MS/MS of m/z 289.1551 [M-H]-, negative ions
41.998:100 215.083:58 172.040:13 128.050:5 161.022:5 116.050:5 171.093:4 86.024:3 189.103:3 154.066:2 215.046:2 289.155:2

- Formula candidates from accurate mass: C11H23ClN6O (+0.7 ppm), C16H22N2O3 (-2.3 ppm), C9H19FN8O2 (+3.0 ppm); 8 CHNOPSFCl formulas within 5 ppm
- Best-fit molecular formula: C16H22N2O3
- Assigned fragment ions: 215.083 C12H11N2O2-, 171.093 C11H11N2-, 128.050 C9H6N-, 116.050 C8H6N-, 41.998 CNO-
- Compound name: Boc-d-tryptophanol
- Structural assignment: CC(C)(C)OC(=O)NC(CO)Cc1c[nH]c2ccccc12
- MS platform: Orbitrap ID-X
- Collision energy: NCE 30
